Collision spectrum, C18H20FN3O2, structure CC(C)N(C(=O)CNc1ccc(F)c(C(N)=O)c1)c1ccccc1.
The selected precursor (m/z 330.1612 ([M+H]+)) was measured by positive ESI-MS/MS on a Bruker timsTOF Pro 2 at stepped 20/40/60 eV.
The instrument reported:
m/z:
94.065 122.040 124.056 136.113 149.051 150.035 167.062 313.135
Intensity:
31 10 11 43 8 11 100 12
ann:
[C6H8N+] [C7H5FN+] [C7H7FN+] [C9H14N+] [C8H6FN2+] [C8H5FNO+] [C8H8FN2O+] [C18H18FN2O2+]
